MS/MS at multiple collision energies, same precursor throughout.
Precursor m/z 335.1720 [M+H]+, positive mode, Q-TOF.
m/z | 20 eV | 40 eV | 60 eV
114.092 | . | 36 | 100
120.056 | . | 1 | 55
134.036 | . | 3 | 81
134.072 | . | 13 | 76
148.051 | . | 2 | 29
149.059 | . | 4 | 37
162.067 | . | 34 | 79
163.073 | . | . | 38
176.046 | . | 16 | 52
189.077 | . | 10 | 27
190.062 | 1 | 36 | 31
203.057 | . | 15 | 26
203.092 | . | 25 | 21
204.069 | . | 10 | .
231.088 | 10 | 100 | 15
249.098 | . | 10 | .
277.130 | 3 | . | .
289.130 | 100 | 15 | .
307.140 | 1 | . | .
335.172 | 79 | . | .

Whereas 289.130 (C14H17N4O3+) is the most intense fragment under gentle conditions, 114.092 (C6H12NO+) prevails under harsh ones.
1. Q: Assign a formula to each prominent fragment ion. 289.130 C14H17N4O3+; 203.057 C9H7N4O2+; 189.077 C9H9N4O+; 176.046 C8H6N3O2+; 162.067 C8H8N3O+; 148.051 C7H6N3O+; 134.072 C7H8N3+; 120.056 C6H6N3+
2. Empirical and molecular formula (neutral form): C16H22N4O4
3. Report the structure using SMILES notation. CCOC(=O)c1c(C)nn2c(=O)cc(CN3CCOCC3C)[nH]c12
